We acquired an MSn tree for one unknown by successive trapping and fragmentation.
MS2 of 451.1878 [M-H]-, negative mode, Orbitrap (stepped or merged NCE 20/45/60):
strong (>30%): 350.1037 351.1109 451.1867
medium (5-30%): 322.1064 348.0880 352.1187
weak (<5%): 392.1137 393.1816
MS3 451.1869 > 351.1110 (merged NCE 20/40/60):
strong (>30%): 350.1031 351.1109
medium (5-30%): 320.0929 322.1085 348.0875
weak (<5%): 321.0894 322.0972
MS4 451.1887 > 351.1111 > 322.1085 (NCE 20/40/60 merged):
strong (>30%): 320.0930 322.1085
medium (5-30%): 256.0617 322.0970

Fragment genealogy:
C26H23N6O2- -(C5H10NO)-> C21H13N5O- -(CHO)-> C20H12N5-
formula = C26H24N6O2
smiles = CC(C)NC(=O)COc1cccc(-c2nc(Nc3ccc4[nH]ncc4c3)c3ccccc3n2)c1
